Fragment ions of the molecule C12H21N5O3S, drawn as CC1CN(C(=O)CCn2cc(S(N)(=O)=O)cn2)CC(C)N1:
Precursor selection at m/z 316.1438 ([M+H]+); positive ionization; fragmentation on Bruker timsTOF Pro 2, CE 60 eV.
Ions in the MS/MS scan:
96.082 (0.15) "C6H10N+"
97.077 (0.59) "C5H9N2+"
98.097 (1.00) "C6H12N+"
112.076 (0.70) "C6H10NO+"
112.100 (0.48) "C6H12N2+"
113.107 (0.37) "C6H13N2+"
114.997 (0.73) "C3H3N2OS+"
115.124 (0.88) "C6H15N2+"
CCS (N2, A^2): 162.1
